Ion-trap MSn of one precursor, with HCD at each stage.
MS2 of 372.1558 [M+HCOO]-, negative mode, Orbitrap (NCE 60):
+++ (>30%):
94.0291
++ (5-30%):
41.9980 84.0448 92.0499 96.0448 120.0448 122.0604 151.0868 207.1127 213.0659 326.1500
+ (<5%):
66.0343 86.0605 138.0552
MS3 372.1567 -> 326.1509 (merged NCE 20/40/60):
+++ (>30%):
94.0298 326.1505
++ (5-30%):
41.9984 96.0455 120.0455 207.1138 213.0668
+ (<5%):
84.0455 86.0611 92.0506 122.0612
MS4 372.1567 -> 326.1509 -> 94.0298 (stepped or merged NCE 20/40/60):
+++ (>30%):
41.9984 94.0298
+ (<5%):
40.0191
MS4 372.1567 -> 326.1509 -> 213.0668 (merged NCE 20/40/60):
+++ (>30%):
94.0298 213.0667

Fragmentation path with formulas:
C19H22N3O5- -(CH2O2)-> C18H20N3O3- -(C13H16N2O2)-> C5H4NO-
C19H22N3O5- -(CH2O2)-> C18H20N3O3- -(C6H11NO)-> C12H9N2O2-
Formula: C18H21N3O3
Smiles: O=C(Nc1ccccc1)c1ccc(=O)n(CCN2CCOCC2)c1
Name: 1-[2-(MORPHOLIN-4-YL)ETHYL]-6-OXO-N-PHENYL-1,6-DIHYDROPYRIDINE-3-CARBOXAMIDE
